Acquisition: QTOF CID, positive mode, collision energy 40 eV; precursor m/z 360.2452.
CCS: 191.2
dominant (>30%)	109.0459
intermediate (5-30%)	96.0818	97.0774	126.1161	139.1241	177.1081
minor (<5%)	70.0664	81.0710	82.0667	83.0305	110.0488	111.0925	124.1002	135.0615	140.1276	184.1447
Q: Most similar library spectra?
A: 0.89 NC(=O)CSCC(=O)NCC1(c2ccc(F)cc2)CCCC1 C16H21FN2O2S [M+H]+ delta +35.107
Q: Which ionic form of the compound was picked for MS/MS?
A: [M+H]+
Q: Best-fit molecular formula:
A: C21H30FN3O
Q: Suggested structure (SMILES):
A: C1CN(CC(=O)NC(c2ccc(F)cc2)C2CCCC2)CCN1C1CC1
